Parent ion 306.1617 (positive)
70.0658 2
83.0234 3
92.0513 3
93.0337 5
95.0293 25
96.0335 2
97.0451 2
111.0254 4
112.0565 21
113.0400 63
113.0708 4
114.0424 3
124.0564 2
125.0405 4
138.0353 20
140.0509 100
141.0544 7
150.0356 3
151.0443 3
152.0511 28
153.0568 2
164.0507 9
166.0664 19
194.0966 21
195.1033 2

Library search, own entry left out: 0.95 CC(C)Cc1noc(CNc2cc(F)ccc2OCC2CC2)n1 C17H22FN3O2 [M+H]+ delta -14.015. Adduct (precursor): [M+H]+. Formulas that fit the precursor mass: C18H24ClNO (-0.7 ppm), C11H23F4N3S (-1.5 ppm), C16H20FN3O2 (+1.5 ppm), C13H24FN3O2S (-9.5 ppm); 20 CHNOPSFCl formulas within 10 ppm. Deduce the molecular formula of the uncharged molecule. C16H20FN3O2. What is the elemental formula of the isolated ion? C16H21FN3O2+. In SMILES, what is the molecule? N(Cc1nc(CCC)no1)c1cc(F)ccc1OCC1CC1. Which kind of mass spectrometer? Bruker timsTOF Pro 2. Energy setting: 40 eV. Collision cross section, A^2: 170.8.
